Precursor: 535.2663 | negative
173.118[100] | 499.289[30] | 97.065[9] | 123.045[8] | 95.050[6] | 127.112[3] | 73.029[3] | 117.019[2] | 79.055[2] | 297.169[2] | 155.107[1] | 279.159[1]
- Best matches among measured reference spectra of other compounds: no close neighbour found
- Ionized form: [M+Cl]-
- What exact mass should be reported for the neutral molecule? 500.2985
- Empirical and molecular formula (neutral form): C26H44O9
- Write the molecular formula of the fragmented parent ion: C26H44ClO9-
- Class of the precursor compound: Lipids and lipid-like molecules > Fatty Acyls > Fatty acids and conjugates
- Predicted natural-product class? Polyketides; Linear polyketides; Open-chain polyketides
- Structure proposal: C(C(=O)OCCCCCCCCC(=O)O)=C(C)CC1OCC(CC2OC2C(C)C(C)O)C(O)C1O
- Name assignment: Mupirocin
- MS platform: Orbitrap ID-X, MSn scans merged into one pseudo-MS2
- Collision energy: stepped or merged NCE 15/20/40/60
